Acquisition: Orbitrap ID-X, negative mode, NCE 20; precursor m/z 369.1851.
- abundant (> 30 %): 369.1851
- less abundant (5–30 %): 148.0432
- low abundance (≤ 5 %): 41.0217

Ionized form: [M-H]-. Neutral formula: C18H30N2O4S. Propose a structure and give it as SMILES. O=C(NC1CCC(C(=O)NS(=O)(=O)CC2CCC2)CC1)C1CCCC1.
